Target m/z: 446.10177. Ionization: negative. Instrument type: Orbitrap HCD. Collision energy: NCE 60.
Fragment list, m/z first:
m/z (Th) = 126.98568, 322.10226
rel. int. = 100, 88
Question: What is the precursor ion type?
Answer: [M-H]-
Question: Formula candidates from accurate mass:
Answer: C21H22FN3O3S2 (+0.9 ppm), C23H21Cl2F2N3 (+2.2 ppm), C15H20Cl2FN9O2 (-2.4 ppm); 138 CHNOPSFCl formulas within 5 ppm
Question: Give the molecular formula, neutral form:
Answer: C21H22FN3O3S2
Question: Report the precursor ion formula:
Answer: C21H21FN3O3S2-
Question: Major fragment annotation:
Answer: 322.10226 C18H16N3OS-
Question: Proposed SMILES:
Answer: CC1=C(c2ccc(F)cc2)S(=O)(=O)N=C1N1CCCN(C(=O)Cc2ccsc2)CC1
Question: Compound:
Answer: 1-{4-[5-(4-FLUOROPHENYL)-4-METHYL-1,1-DIOXIDO-3-ISOTHIAZOLYL]-1,4-DIAZEPAN-1-YL}-2-(3-THIENYL)ETHANONE
